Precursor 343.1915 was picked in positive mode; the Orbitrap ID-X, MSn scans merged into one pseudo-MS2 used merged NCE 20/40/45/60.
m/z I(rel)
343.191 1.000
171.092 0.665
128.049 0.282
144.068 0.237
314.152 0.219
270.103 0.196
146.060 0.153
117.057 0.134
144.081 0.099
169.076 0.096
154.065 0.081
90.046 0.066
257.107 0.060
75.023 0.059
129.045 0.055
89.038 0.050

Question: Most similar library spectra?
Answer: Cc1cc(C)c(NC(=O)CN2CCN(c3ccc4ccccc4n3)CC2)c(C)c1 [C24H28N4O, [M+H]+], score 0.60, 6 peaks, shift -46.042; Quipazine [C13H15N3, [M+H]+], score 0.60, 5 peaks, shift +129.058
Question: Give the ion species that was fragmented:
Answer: [M+H]+
Question: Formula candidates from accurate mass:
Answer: C22H22N4 (-0.7 ppm), C14H32ClN2O3P (+0.9 ppm), C14H26N6O2S (+1.3 ppm); 22 CHNOPSFCl formulas within 5 ppm
Question: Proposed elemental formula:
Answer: C22H22N4
Question: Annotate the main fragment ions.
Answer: 314.152 C20H18N4+, 270.103 C18H12N3+, 171.092 C11H11N2+, 144.068 C9H8N2+, 128.049 C9H6N+
Question: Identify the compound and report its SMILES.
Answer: N(N=c1ccc2ccccc2n1CC)=c1ccc2ccccc2n1CC
